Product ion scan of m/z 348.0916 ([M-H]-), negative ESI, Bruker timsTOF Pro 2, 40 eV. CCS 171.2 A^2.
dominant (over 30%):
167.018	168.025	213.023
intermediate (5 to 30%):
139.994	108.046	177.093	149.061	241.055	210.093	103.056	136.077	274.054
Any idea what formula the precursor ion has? C17H18NO5S-
Exercise: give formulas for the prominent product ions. 213.023 C9H9O4S-, 168.025 C8H8O2S-, 167.018 C8H7O2S-, 139.994 C6H4O2S-, 108.046 C6H6NO-
Which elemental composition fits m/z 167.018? C8H7O2S-
Formula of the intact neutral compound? C17H19NO5S
Notes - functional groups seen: carboxylic acid; aniline nitrogen; sulfonamide; benzene ring
Canonical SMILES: CCOc1ccccc1NS(=O)(=O)c1ccc(CCC(=O)O)cc1
